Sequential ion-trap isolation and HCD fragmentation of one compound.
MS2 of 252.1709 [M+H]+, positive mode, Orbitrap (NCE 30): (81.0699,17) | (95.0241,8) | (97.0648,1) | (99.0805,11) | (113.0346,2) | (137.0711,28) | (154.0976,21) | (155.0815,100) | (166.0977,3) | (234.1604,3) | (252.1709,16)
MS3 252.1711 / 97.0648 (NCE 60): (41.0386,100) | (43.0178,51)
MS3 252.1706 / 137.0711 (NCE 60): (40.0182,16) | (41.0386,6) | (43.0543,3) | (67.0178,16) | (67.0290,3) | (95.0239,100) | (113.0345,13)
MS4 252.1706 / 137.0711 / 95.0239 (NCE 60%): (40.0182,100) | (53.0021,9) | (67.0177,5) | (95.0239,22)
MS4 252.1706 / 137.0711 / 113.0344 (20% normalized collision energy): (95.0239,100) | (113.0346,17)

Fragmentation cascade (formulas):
C13H22N3O2+, minus C7H13N3O gives C6H9O+
C13H22N3O2+, minus C6H13NO gives C7H9N2O+, minus C3H6 gives C4H3N2O+
What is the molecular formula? C13H21N3O2
Annotation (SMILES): CC(C)n1ccc(C(=O)NCC2CCCCO2)n1
